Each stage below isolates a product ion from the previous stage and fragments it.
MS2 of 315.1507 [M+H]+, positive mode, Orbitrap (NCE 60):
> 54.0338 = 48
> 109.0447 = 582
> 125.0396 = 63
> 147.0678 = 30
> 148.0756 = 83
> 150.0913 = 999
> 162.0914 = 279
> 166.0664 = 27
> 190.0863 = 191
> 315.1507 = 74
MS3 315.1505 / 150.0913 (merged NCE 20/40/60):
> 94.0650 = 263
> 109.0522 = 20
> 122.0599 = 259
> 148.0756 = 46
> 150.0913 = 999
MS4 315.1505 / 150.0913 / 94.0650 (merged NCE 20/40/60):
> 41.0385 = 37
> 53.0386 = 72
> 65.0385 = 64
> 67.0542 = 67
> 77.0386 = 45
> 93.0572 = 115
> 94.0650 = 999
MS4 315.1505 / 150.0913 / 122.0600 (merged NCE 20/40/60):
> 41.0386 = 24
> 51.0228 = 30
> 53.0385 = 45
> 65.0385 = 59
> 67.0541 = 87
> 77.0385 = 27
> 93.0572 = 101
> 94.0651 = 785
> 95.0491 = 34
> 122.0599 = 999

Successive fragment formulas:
C18H20FN2O2+, minus C9H8FNO gives C9H12NO+, minus C3H4O gives C6H8N+
C18H20FN2O2+, minus C9H8FNO gives C9H12NO+, minus C2H4 gives C7H8NO+
- Formula: C18H19FN2O2
- SMILES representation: c1(CNC(=O)COc2ccnc3c2CCCC3)ccccc1F
